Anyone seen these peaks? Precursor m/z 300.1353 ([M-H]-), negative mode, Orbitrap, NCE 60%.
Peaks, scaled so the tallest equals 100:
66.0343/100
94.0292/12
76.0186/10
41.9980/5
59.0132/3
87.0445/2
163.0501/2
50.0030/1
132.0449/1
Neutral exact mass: 301.1426
Formula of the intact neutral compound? C16H19N3O3
Fragment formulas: 94.0292 C5H4NO-, 76.0186 C5H2N-, 66.0343 C4H4N-, 59.0132 C2H3O2-, 41.9980 CNO-
What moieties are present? amide, pyridine
Predicted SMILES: O=C(NCCn1cccc1)c1ccc(OC2CCOC2)nc1
